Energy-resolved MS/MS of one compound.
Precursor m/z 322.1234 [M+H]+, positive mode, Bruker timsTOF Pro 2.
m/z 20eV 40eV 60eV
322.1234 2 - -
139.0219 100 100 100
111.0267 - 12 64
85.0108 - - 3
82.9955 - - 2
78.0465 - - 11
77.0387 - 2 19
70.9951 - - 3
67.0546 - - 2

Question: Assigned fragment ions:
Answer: 139.0219 C7H7OS+, 111.0267 C6H7S+
Question: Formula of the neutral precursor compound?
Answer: C15H19N3O3S
Question: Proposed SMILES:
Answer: C(=O)(c1cc(C)sc1C)N1CC(OC)CC1c1nc(C)no1
